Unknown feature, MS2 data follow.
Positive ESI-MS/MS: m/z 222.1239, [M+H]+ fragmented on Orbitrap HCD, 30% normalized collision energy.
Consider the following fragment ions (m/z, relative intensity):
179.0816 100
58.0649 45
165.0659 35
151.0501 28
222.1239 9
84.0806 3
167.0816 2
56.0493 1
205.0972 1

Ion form [M+H]+; neutral M computed as 222.1239 - 1.0073 = 221.1166.
Tolerance 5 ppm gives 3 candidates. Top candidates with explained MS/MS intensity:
C11H15N3O2 +0.9 ppm, 100%
C8H16FN3O3 -4.3 ppm, 23%
C6H16ClN7 +4.8 ppm, 23%
Preferred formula C11H15N3O2 -- +0.9 ppm, RDBE 6, strongest fragment support.
Fragment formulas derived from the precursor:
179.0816 C9H11N2O2+, loss of C2H5N
165.0659 C8H9N2O2+, loss of C3H7N
151.0501 C7H7N2O2+, loss of C4H9N
84.0806 C5H10N+, loss of C6H6N2O2
58.0649 C3H8N+, loss of C8H8N2O2
Formula C11H15N3O2 - structure O=C(O)c1ccc(N2CCCNCC2)nc1.
